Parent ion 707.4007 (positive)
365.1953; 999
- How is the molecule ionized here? [2M+Na]+
- What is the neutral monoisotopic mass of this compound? 342.2056
- Empirical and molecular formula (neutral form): C19H26N4O2
- Which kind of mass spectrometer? Bruker timsTOF Pro 2
- CE: 60 eV
- CCS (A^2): 260.6
